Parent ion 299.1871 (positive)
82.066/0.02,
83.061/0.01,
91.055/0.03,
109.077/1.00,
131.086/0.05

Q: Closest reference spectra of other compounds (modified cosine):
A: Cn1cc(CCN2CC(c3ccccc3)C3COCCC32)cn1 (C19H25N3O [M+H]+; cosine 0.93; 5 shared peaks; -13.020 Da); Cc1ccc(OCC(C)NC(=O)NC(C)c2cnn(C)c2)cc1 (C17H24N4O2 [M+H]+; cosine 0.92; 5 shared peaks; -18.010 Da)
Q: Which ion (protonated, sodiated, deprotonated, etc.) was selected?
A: [M+H]+
Q: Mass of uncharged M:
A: 298.1794
Q: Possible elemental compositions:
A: C17H22N4O (+1.6 ppm), C14H23FN4O2 (-2.3 ppm), C15H27N2O2P (-4.0 ppm), C12H22F4N4 (+5.9 ppm), C11H24F2N4O3 (-6.1 ppm); 18 CHNOPSFCl formulas within 10 ppm
Q: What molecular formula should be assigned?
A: C17H22N4O
Q: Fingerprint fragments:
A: 91.055 = benzyl/tropylium
Q: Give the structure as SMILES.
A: CC(NC(=O)NCC1CC1c1ccccc1)c1ccn(C)n1
Q: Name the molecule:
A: rac-1-[1-(1-methyl-1H-pyrazol-3-yl)ethyl]-3-{[(1R,2R)-2-phenylcyclopropyl]methyl}urea
Q: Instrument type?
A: Bruker timsTOF Pro 2
Q: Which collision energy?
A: 40 eV
Q: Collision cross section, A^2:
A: 171.9
